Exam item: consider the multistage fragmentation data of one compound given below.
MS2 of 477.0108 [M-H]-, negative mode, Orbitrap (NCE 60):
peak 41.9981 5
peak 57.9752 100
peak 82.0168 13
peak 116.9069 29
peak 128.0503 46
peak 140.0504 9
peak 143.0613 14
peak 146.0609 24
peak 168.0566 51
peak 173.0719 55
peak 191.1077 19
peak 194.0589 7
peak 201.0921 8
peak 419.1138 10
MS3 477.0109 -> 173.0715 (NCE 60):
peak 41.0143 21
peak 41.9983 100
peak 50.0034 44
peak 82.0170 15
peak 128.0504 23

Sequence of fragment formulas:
C21H16Cl3N4OS- -(C11H7Cl3N2S)-> C10H9N2O-
{"formula": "C21H17Cl3N4OS", "smiles": "O=C(C=Cc1ccccc1)NC(NC(=S)Nc1cccc2cccnc12)C(Cl)(Cl)Cl", "name": "salubrinal"}
